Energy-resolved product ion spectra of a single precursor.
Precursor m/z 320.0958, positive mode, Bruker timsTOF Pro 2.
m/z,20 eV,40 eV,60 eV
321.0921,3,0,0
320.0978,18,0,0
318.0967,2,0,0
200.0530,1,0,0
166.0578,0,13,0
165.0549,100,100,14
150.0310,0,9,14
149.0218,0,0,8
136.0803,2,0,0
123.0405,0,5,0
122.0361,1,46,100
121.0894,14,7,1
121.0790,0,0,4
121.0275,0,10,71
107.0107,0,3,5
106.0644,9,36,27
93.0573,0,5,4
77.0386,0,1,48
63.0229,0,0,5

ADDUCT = [M+H]+
FRAGMENTS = 122.0361 C7H6O2+; 121.0894 C8H11N+; 121.0275 C7H5O2+; 106.0644 C7H8N+; 77.0386 C6H5+
FORMULA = C16H17NO4S
SMILES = Cc1ccc(C(=O)O)cc1S(=O)(=O)N(CC)c1ccccc1
NAME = 3-[ethyl(phenyl)sulfamoyl]-4-methylbenzoic acid
